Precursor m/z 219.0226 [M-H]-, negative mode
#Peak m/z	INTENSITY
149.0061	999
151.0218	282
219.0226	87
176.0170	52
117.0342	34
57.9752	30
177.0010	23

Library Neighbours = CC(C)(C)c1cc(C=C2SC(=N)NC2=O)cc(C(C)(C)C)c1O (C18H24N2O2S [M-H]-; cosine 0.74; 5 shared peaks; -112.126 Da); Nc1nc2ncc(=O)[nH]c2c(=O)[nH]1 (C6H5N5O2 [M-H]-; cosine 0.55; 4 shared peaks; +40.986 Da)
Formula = C10H8N2O2S
Precursor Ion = C10H7N2O2S-
Fragments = 176.0170 C9H6NOS-, 151.0218 C8H7OS-, 149.0061 C8H5OS-, 117.0342 C8H5O-
Smiles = C1(N)=NC(=O)C(=Cc2ccc(O)cc2)S1
Name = Z-5-(4-Hydroxybenzylidene)-2-imino-1,3-thiazolidin-4-one
Instrument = Orbitrap ID-X
Collision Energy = NCE 30%
